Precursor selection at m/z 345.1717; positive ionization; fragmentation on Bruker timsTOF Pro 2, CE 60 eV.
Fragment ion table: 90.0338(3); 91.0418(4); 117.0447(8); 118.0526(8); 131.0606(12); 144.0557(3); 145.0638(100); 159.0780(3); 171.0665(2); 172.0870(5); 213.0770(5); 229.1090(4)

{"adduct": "[M+H]+", "neutral_mass": "344.1637", "candidate_formulas": "C18H29FOS2 (+0.1 ppm), C21H20N4O (+2.1 ppm), C18H24N4OS (-7.7 ppm); 53 CHNOPSFCl formulas within 10 ppm", "formula": "C21H20N4O", "fragments": "229.1090 C12H13N4O+; 213.0770 C11H9N4O+; 145.0638 C10H9O+; 91.0418 C6H5N+", "smiles": "O=C(c1ccc(-n2cncn2)cc1)N(C1CC1)C1CCc2ccccc21"}
